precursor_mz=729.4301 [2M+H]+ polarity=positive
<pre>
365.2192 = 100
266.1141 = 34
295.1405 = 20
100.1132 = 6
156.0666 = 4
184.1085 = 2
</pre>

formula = C18H28N4O4
fragments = 295.1405 C13H19N4O4+, 266.1141 C12H16N3O4+, 100.1132 C6H14N+
rdbe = 7
smiles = CCC(CC)N1CC(C(=O)N2CC(OC)CC2c2nnc(C)o2)CC1=O
instrument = Bruker timsTOF Pro 2
collision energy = 40 eV
ccs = 260.8
